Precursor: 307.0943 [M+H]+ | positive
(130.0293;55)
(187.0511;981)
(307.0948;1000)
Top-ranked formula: C15H10N6O2. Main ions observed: 130.0293 C8H4NO+. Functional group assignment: benzene ring. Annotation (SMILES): Cc1nnc(-c2ccccc2-c2nc(-c3cnccn3)no2)o1. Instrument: Bruker timsTOF Pro 2. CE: 20 eV. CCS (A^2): 164.1.
